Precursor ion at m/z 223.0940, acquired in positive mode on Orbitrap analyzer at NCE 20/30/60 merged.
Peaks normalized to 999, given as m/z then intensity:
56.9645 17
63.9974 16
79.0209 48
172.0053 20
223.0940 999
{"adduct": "[M+Na]+", "neutral_mass": "200.1049", "candidate_formulas": "C10H16O4 (-0.4 ppm)", "formula": "C10H16O4"}
